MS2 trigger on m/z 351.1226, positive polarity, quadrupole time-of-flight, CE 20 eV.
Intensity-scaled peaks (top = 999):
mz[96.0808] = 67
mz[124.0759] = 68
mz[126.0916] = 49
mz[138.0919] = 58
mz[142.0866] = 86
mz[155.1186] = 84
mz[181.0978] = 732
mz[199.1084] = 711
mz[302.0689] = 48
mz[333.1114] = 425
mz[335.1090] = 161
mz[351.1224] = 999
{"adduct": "[M+H]+", "neutral_losses": "H2O (water) to 333.1114", "formula": "C16H19ClN4O3", "groups": "amide, alcohol, benzene ring, piperidine, aryl chloride", "smiles": "c1(-c2cccc(Cl)c2)noc(N2CCCC(O)(CC(=O)NC)C2)n1"}
